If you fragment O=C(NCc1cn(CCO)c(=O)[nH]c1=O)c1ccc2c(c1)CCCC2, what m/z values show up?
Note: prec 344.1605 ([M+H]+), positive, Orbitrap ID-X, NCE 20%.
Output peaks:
176.107 [67]  169.061 [100]  159.080 [33]
